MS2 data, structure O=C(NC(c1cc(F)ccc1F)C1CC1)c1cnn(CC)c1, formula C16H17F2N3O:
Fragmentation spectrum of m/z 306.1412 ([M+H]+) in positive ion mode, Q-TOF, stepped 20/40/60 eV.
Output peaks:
(127.036 1.000) C7H5F2+, (167.068 0.702) C10H9F2+, (123.056 0.598) C6H7N2O+, (95.025 0.345) C4H3N2O+, (306.142 0.224) C16H18F2N3O+, (147.061 0.071) C10H8F+, (152.044 0.057) C9H6F2+, (146.053 0.044), (101.021 0.033), (165.052 0.032) C10H7F2+, (151.036 0.029) C9H5F2+, (139.036 0.028) C8H5F2+
